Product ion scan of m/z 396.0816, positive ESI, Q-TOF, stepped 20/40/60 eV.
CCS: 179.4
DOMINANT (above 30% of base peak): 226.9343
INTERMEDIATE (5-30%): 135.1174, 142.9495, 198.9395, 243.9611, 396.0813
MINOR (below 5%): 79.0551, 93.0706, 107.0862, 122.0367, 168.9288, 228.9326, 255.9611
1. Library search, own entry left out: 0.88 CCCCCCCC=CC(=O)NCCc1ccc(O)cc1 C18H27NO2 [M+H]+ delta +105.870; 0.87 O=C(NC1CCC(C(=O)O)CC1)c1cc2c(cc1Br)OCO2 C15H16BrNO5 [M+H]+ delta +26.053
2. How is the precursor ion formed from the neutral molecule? [M+H]+
3. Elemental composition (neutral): C18H22BrNO4
4. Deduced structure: O=C(NCC1(C2CCCCO2)CCC1)c1cc2c(cc1Br)OCO2
